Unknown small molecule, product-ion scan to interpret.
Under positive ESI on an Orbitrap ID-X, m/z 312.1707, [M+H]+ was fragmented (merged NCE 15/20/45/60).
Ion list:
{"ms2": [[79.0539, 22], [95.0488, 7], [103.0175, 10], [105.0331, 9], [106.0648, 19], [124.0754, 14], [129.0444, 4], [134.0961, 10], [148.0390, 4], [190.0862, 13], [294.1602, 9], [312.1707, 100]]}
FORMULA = C18H21N3O2
SMILES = Cc1cc(C)nc(NC(=O)c2ccc(C(=O)NC(C)C)cc2)c1
